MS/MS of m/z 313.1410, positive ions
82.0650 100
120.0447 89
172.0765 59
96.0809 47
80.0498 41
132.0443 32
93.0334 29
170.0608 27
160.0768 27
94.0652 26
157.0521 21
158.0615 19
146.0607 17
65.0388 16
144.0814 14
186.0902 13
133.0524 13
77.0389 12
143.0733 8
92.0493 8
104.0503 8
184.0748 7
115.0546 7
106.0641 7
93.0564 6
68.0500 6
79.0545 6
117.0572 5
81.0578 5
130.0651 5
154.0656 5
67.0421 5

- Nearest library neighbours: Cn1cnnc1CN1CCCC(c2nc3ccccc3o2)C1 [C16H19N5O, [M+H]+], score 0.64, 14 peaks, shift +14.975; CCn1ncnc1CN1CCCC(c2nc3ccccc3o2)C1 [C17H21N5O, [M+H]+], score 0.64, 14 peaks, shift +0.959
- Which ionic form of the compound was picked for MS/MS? [M+H]+
- Empirical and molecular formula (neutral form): C15H16N6O2
- Any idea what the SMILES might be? C1CC(c2nc3ccccc3o2)CCN1C(=O)Cn1cnnn1
- Name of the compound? 1-[4-(1,3-benzoxazol-2-yl)piperidin-1-yl]-2-(1H-1,2,3,4-tetrazol-1-yl)ethan-1-one
- Which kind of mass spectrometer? Bruker timsTOF Pro 2
- CE: 60 eV
- CCS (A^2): 165.8
